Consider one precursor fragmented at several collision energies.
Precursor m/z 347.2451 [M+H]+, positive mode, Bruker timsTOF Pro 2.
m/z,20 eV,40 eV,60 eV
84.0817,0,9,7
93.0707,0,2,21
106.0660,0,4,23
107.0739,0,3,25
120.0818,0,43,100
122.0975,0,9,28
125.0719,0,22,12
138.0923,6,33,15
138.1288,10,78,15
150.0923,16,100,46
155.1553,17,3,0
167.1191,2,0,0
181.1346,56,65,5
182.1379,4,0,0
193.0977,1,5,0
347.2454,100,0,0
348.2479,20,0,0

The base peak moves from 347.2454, C19H31N4O2+, at the lowest energy to 120.0818, C8H10N+, at the highest.
Fragment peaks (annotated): 181.1346 C10H17N2O+, 155.1553 C9H19N2+, 150.0923 C9H12NO+, 138.1288 C9H16N+, 138.0923 C8H12NO+, 125.0719 C6H9N2O+, 122.0975 C8H12N+, 120.0818 C8H10N+
What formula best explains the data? C19H30N4O2
Tentative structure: C=C(C)CN1CCC(NC(=O)NCc2c(C)cc(C)nc2OC)CC1
